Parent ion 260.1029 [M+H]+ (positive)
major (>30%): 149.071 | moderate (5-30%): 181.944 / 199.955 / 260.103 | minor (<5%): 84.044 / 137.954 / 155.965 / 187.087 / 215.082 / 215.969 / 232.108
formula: C13H13N3O3
fragments: 215.082 C12H11N2O2+, 187.087 C11H11N2O+, 149.071 C8H9N2O+
smiles: Nc1cccc2c1CN(C1CCC(=O)NC1=O)C2=O
name: Lenalidomide
instrument: Orbitrap ID-X
collision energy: NCE 15%
